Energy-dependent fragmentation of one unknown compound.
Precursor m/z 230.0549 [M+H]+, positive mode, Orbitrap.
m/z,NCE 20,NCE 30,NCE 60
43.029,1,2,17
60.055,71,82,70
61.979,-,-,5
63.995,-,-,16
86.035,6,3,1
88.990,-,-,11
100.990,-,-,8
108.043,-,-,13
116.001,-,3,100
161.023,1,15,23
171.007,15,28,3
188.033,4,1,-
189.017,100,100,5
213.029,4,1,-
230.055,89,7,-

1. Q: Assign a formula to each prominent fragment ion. 171.007 C5H4ClN4O+; 108.043 C4H4N4+; 60.055 CH6N3+; 43.029 CH3N2+
2. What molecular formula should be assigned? C6H8ClN7O
3. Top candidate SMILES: NC(N)=NC(=O)c1nc(Cl)c(N)nc1N
4. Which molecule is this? Amiloride
